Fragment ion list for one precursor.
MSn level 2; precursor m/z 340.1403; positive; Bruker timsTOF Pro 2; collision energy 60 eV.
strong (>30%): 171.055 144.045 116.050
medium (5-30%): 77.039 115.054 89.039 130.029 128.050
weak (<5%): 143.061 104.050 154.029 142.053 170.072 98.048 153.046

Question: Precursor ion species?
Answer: [M+H]+
Question: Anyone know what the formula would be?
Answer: C17H17N5O3
Question: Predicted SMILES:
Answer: c1ccccc1-c1n[nH]cc1C(=O)N1CC(OCc2nnc(C)o2)C1
